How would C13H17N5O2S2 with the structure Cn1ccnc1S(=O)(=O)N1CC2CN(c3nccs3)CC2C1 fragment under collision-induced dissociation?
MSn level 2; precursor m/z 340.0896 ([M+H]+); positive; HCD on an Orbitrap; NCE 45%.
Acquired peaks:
[340.0892,100] C13H18N5O2S2+
[127.0323,92] C5H7N2S+
[151.0323,77] C7H7N2S+
[44.0495,61] C2H6N+
[115.0323,59] C4H7N2S+
[82.0650,45] C5H8N+
[83.0602,41] C4H7N2+
[152.0402,41] C7H8N2S+
[94.0650,39] C6H8N+
[210.1059,37]
[95.0728,35] C6H9N+
[140.0402,33] C6H8N2S+
